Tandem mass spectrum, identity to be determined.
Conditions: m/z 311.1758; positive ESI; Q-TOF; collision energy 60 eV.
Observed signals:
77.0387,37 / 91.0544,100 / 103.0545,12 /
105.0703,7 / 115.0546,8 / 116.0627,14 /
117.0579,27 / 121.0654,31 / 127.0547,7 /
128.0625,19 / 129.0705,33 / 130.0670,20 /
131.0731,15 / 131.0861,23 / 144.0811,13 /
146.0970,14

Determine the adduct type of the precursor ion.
[M+H]+
For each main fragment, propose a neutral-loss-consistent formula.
131.0861 C10H11+; 130.0670 C9H8N+; 129.0705 C10H9+; 128.0625 C10H8+; 121.0654 C8H9O+; 117.0579 C8H7N+; 91.0544 C7H7+; 77.0387 C6H5+
Which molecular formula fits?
C19H22N2O2
Anyone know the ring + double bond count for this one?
10
Compound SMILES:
CC1Cc2ccccc2CN1C(=O)NCc1cccc(CO)c1
